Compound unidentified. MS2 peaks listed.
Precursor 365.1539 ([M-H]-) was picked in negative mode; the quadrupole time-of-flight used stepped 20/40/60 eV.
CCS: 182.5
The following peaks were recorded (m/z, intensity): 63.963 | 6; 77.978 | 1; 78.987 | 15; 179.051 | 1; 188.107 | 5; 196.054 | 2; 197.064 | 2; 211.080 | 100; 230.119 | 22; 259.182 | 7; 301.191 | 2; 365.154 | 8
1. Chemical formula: C18H26N2O4S
2. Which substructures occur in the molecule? amide; sulfone; benzene ring; pyrrolidine
3. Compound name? N-[2-oxo-2-(pyrrolidin-1-yl)ethyl]-2-(2,3,5,6-tetramethylbenzenesulfonyl)acetamide
4. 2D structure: Cc1cc(C)c(C)c(S(=O)(=O)CC(=O)NCC(=O)N2CCCC2)c1C
